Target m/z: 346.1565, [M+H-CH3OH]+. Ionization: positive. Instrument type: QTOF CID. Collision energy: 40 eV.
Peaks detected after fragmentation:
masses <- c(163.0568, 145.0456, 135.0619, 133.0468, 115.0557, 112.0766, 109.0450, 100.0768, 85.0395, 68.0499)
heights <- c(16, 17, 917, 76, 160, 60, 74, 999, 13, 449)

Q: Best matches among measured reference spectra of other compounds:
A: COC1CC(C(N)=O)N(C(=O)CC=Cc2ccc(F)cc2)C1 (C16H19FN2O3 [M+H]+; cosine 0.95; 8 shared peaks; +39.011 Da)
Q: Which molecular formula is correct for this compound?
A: C22H23N3O3
Q: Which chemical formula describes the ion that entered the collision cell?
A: C21H20N3O2+
Q: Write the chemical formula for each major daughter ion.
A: 115.0557 C9H7+; 100.0768 C5H10NO+; 68.0499 C4H6N+
Q: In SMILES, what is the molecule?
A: COc1ccc2nc(O)c(C(=O)N3CCN(Cc4ccccc4)CC3)cc2c1
